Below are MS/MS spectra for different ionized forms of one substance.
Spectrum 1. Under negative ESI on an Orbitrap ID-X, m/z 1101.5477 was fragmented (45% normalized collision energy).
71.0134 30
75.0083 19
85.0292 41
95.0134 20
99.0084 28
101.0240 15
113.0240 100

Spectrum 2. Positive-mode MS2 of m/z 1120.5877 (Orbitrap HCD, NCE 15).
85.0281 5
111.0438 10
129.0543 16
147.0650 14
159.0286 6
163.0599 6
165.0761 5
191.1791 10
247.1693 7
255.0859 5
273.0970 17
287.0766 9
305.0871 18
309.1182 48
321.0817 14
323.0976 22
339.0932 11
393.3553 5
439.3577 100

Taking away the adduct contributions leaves 1102.5550 from 1101.5477 as [M-H]-, 1102.5539 from 1120.5877 as [M+NH4]+.
Formula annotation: C54H86O23
Which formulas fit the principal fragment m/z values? from the [M-H]- precursor, 113.0240 C5H5O3-, 99.0084 C4H3O3-, 95.0134 C5H3O2-, 85.0292 C4H5O2-, 71.0134 C3H3O2-
What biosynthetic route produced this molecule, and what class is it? Terpenoids; Triterpenoids
Enter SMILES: CC1OC(OC2C(C(=O)O)OC(OC3CCC4(C)C(CCC5(C)C4CC=C4C6CC(C)(C)CCC6(C(=O)OC6OC(CO)C(O)C(O)C6O)CCC45C)C3(C)C)C(OC3OC(CO)C(O)C(O)C3O)C2O)C(O)C(O)C1O
